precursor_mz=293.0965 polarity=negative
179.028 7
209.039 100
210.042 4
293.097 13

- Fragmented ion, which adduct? [M-H]-
- Molecular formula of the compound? C14H18N2O3S
- What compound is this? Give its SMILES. CCCCC(=O)OCc1nc2sc(C)c(C)c2c(=O)[nH]1
- Chemical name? {5,6-dimethyl-4-oxo-3H,4H-thieno[2,3-d]pyrimidin-2-yl}methyl pentanoate
- MS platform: Bruker timsTOF Pro 2
- Which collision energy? 20 eV
- CCS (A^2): 171.1
